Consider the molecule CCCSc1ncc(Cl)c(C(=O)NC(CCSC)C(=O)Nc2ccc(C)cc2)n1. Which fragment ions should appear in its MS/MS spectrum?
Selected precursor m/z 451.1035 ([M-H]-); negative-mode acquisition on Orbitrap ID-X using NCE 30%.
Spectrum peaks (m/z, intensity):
intermediate: 46.9955 / 82.0291 / 187.0862 / 189.0655 | dominant: 155.0160 / 170.0268 / 215.0810 / 263.0840
